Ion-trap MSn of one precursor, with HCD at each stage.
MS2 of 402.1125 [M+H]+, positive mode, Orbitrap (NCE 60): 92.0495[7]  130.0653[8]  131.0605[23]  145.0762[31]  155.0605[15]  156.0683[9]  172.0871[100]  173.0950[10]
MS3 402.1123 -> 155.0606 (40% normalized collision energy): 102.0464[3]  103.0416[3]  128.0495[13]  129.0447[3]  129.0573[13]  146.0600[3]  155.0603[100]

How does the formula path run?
C19H20N3O5S+ -(C9H13NO5S)-> C10H7N2+
{"formula": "C19H19N3O5S", "smiles": "COC(=O)c1ccc(S(=O)(=O)Nc2cc(C)nn2-c2ccccc2)cc1OC"}
